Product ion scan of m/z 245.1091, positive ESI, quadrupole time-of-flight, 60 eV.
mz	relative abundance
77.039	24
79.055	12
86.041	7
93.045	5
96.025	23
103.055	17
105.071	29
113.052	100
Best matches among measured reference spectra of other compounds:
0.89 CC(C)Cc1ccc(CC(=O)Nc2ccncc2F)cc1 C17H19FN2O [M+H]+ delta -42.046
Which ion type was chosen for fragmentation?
[M+H]+
Candidate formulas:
C6H15ClF2N6 (+1.4 ppm), C14H13FN2O (+2.6 ppm), C12H18FO2P (-4.2 ppm), C14H16N2S (-6.5 ppm), C10H19ClF2O2 (-9.6 ppm); 15 CHNOPSFCl formulas within 10 ppm
Composition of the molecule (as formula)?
C14H13FN2O
What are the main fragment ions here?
113.052 C5H6FN2+; 96.025 C5H3FN+; 93.045 C5H5N2+
Unsaturation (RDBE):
9
What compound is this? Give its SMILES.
CC(C(=O)Nc1ccncc1F)c1ccccc1
